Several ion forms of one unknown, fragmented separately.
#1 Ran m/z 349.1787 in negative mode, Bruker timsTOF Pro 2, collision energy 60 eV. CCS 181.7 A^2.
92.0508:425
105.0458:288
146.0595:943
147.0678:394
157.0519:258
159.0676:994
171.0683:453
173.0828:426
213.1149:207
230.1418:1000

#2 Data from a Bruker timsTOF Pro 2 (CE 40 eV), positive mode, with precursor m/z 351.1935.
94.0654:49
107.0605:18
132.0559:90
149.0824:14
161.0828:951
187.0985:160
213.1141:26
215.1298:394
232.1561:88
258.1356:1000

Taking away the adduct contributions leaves 350.1860 from 349.1787 as [M-H]-, 350.1862 from 351.1935 as [M+H]+.
{"formula": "C19H22N6O", "fragments": "from the [M-H]- precursor, 230.1418 C12H16N5-, 173.0828 C9H9N4-, 171.0683 C9H7N4-, 159.0676 C8H7N4-, 146.0595 C9H8NO-", "smiles": "Cc1nc(N2CCC(NC(=O)Nc3ccccc3)CC2)c2cc[nH]c2n1", "name": "3-(1-{2-methyl-7H-pyrrolo[2,3-d]pyrimidin-4-yl}piperidin-4-yl)-1-phenylurea"}
